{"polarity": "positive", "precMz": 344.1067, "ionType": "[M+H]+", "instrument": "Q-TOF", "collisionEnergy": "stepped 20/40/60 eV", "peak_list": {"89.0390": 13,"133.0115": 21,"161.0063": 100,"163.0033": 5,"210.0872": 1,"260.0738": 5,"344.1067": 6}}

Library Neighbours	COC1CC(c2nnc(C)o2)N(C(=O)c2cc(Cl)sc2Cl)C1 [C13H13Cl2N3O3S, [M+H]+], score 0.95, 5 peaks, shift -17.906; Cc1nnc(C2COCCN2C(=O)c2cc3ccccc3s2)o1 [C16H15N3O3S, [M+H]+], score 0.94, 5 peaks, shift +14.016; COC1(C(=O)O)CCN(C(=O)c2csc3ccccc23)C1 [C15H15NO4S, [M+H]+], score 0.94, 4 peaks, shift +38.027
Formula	C17H17N3O3S
Smiles	COC1CC(c2nc(C)no2)N(C(=O)c2cc3ccccc3s2)C1
